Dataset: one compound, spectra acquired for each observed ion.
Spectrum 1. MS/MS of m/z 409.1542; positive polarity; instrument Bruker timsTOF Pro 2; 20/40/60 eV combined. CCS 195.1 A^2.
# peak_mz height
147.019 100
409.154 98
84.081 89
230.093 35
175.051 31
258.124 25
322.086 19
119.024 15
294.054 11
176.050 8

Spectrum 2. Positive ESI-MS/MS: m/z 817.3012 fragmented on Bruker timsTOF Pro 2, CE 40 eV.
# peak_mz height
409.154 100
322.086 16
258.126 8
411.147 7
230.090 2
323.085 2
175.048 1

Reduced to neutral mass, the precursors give 408.1469 from 409.1542 as [M+H]+, 408.1470 from 817.3012 as [2M+H]+.
Chemical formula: C18H24N4O5S. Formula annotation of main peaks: from the [M+H]+ precursor, 258.124 C14H16N3O2+, 230.093 C12H12N3O2+, 175.051 C9H7N2O2+, 147.019 C7H3N2O2+, 84.081 C5H10N+. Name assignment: 4-[(1-{3-ethyl-[1,2]oxazolo[5,4-b]pyridine-5-carbonyl}piperidin-3-yl)sulfonyl]morpholine. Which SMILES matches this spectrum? CCc1noc2ncc(C(=O)N3CCCC(S(=O)(=O)N4CCOCC4)C3)cc12.
